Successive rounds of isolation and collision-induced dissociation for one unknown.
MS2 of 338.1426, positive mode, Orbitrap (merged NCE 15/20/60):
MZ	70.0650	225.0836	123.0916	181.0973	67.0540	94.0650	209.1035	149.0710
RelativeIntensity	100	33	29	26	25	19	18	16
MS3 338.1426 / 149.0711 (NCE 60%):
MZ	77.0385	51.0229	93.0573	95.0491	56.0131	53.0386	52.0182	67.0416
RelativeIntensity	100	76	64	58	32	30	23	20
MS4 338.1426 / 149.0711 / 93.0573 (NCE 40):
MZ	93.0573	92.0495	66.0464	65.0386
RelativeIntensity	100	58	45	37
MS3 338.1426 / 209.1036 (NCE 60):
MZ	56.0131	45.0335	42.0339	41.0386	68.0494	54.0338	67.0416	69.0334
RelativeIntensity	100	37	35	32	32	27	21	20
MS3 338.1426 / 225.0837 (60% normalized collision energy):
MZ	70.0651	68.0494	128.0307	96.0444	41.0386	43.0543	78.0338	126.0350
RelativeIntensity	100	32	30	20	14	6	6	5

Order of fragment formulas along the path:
C15H18F2N5O2+, minus C7H9F2N3O gives C8H9N2O+
C15H18F2N5O2+, minus C6H5F2N gives C9H13N4O2+
C15H18F2N5O2+, minus C4H7N3O gives C11H11F2N2O+
ADDUCT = [M+H]+
FORMULA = C15H17F2N5O2
SMILES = COCc1cn(C2CCN(C(=O)Nc3c(F)cccc3F)C2)nn1
